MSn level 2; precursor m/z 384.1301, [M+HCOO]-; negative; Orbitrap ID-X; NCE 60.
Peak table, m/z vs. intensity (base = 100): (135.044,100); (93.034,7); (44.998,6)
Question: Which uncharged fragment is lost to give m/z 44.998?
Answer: C16H21NO7
Question: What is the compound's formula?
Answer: C16H21NO7
Question: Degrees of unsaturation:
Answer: 7
Question: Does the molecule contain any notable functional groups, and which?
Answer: amide; ketone; alcohol; glycoside; benzene ring
Question: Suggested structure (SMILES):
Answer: CC(=O)NC1C(Oc2ccc(C(C)=O)cc2)OC(CO)C(O)C1O
